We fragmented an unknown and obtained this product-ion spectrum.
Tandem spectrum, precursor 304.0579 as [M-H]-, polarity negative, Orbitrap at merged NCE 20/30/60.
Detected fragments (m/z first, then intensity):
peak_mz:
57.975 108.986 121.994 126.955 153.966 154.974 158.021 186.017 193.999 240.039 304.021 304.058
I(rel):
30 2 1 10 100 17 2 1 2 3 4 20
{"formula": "C14H15N3OS2", "smiles": "COc1c(C)cnc(CSc2nc3sccc3[nH]2)c1C"}
